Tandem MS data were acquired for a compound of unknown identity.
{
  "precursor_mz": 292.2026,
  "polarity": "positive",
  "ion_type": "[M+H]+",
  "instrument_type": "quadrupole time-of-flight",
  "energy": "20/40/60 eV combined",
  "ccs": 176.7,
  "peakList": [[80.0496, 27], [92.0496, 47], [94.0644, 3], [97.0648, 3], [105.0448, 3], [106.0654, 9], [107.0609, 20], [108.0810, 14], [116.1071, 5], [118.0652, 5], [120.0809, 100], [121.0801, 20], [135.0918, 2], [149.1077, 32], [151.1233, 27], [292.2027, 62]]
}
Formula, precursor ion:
C16H26N3O2+
To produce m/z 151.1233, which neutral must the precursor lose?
C7H11NO2
Molecular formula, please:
C16H25N3O2
Equivalents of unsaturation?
6
Candidate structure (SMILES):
CN(C(=O)NCCC1CCCO1)C(CC)c1ccncc1
